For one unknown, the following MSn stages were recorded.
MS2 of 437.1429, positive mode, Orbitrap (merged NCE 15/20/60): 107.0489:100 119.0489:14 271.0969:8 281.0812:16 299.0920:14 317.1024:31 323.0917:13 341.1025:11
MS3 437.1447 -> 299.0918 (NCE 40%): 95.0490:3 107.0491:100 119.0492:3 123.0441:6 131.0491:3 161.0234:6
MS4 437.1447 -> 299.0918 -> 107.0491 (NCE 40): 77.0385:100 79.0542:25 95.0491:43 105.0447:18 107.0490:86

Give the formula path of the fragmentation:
C21H25O10+ -(C4H10O5)-> C17H15O5+ -(C10H8O4)-> C7H7O+
{"adduct": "[M+H]+", "formula": "C21H24O10", "smiles": "O=C(c1ccc(O)c(C2OC(CO)C(O)C(O)C2O)c1O)C(O)Cc1ccc(O)cc1", "name": "Coatlin A", "main_family": "Fabaceae"}
